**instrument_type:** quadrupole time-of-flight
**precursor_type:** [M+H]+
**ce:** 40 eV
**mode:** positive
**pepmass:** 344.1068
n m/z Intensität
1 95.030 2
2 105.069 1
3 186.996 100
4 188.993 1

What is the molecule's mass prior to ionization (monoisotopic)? 343.0987. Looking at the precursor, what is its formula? C16H20ClFNO4+. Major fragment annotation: 186.996 C8H5ClFO2+. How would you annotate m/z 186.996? C8H5ClFO2+. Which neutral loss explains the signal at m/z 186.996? C8H15NO2. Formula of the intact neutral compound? C16H19ClFNO4. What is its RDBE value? 7. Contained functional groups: amide; alcohol; methoxy; benzene ring; aryl fluoride; aryl chloride. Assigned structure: COc1cc(F)c(C(=O)NC2CC(O)C23CCOCC3)c(Cl)c1.
